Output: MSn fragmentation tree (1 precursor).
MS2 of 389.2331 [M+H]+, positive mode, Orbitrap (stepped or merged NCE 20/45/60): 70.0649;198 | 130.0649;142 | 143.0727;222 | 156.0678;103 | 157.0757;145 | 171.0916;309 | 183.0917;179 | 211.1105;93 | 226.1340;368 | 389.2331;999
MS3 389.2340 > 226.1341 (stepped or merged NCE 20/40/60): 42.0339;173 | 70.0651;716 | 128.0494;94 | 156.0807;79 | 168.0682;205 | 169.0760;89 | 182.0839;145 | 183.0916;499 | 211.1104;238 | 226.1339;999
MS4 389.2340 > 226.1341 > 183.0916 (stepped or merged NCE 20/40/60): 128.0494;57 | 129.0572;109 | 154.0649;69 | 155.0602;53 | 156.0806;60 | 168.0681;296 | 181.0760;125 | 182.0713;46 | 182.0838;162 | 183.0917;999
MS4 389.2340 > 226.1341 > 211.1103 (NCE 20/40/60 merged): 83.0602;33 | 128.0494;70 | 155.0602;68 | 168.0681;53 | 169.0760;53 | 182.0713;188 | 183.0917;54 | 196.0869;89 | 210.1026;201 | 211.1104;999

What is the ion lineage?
C24H29N4O+ -(C10H13NO)-> C14H16N3+ -(C2H5N)-> C12H11N2+
C24H29N4O+ -(C10H13NO)-> C14H16N3+ -(CH3)-> C13H13N3+
Question: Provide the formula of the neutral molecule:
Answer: C24H28N4O
Question: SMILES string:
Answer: Cc1cc(C)c(NC(=O)CN2CCN(c3ccnc4ccccc34)CC2)c(C)c1
